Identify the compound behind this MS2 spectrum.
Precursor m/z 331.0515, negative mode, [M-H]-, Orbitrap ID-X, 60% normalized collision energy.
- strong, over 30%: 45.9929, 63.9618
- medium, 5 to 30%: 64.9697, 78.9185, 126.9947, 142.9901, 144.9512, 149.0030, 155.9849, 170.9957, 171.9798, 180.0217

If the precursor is [M-H]-, then M = 331.0515 + 1.0073 = 332.0588 Da.
Taking C13H17ClN2O4S from the 54 candidates at 5 ppm (-2.9 ppm error, RDBE 6).
Given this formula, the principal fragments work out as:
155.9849 C6H3ClNO2-, loss of C7H13NO2S
144.9512 C5H2ClOS-, loss of C8H14N2O3
64.9697 HO2S-, loss of C13H15ClN2O2
63.9618 O2S-, loss of C13H16ClN2O2
45.9929 NO2-, loss of C13H16ClNO2S
Annotated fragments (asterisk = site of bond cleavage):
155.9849 *c1ccc(Cl)c([N+](=O)[O-])c1
Hence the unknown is CC1CCC(NS(=O)(=O)c2ccc(Cl)c([N+](=O)[O-])c2)CC1, corresponding to C13H17ClN2O4S.
